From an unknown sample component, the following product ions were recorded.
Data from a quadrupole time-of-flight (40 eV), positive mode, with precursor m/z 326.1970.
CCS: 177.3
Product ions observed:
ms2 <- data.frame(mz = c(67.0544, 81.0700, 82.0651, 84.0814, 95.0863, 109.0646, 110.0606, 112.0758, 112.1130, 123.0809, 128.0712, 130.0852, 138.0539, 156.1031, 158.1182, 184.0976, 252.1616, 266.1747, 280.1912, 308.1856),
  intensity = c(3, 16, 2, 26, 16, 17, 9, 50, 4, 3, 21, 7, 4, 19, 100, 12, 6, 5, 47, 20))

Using [M+H]+, the arithmetic 326.1970 - 1.0073 gives 325.1897 Da for M.
Searched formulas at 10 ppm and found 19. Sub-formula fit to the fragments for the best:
C17H27NO5 +2.5 ppm, 98%
C15H24FN5O2 -5.2 ppm, 95%
C11H28N5O4P +5.6 ppm, 94%
C17H27NO5 explains the most fragment signal, so it is taken as the formula (+2.5 ppm, 5 rings plus double bonds).
Peak-by-peak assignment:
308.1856 C17H26NO4+, loss of water (H2O)
280.1912 C16H26NO3+, loss of formic acid (or H2O + CO) (CH2O2)
158.1182 C8H16NO2+, loss of C9H12O3
156.1031 C8H14NO2+, loss of C9H14O3
128.0712 C6H10NO2+, loss of C11H18O3
112.0758 C6H10NO+, loss of C11H18O4
84.0814 C5H10N+, loss of C12H18O5; tetrahydropyridinium (piperidine type)
Product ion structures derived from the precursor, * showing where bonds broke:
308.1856 *C(=O)CC1(CC(=O)N2CCC(C(=O)OCC)CC2)CCCC1
280.1912 *CC1(CC(=O)N2CCC(C(=O)OCC)CC2)CCCC1
158.1182 *N1CCC(C(=O)OCC)CC1
156.1031 *N1CCC(C(=O)OCC)CC1
Identified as C(=O)(O)CC1(CC(=O)N2CCC(C(=O)OCC)CC2)CCCC1 (molecular formula C17H27NO5).
